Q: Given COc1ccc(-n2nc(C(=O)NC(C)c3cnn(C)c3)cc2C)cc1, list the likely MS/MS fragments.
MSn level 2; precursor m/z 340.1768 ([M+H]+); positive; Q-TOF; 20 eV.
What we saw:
340.1775 , 999
232.1086 , 835
109.0764 , 247
187.0867 , 107
215.0816 , 51
189.1026 , 34
258.1246 , 31
CCS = 183.0
